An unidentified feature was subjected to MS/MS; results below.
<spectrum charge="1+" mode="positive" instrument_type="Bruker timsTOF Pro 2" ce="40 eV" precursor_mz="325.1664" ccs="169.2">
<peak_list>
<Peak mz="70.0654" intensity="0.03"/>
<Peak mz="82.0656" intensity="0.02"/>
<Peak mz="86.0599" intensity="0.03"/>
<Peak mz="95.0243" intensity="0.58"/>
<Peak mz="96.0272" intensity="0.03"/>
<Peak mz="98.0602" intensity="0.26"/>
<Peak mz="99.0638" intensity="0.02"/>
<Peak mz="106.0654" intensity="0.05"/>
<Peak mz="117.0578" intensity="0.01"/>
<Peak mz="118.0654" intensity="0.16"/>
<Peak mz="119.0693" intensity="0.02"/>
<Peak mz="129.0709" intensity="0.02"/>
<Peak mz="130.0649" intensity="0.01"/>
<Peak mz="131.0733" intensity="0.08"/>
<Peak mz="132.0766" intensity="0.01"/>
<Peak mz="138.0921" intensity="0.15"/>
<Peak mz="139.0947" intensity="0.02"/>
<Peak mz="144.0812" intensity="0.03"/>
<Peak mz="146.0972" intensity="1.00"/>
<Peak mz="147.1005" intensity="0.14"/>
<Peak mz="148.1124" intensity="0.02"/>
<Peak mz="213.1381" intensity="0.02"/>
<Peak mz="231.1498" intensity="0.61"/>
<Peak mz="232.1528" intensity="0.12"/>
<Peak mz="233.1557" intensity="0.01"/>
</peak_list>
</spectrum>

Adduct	[M+H]+
Formula	C18H20N4O2
Smiles	O=C1CCCN1CCC1CN(C(=O)c2cn[nH]c2)c2ccccc21
Name	1-{2-[1-(1H-pyrazole-4-carbonyl)-2,3-dihydro-1H-indol-3-yl]ethyl}pyrrolidin-2-one
